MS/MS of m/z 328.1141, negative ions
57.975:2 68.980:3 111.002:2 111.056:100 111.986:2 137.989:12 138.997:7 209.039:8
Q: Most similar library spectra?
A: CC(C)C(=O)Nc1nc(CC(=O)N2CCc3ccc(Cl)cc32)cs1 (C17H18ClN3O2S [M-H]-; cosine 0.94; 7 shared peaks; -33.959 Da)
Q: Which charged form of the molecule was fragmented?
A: [M-H]-
Q: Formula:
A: C14H20FN3O3S
Q: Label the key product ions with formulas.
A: 209.039 C9H9N2O2S-; 138.997 C5H3N2OS-; 137.989 C5H2N2OS-
Q: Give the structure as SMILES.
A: CC(C)C(=O)Nc1nc(CC(=O)N2CC(F)CC2CO)cs1
Q: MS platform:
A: Orbitrap ID-X
Q: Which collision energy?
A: NCE 60%
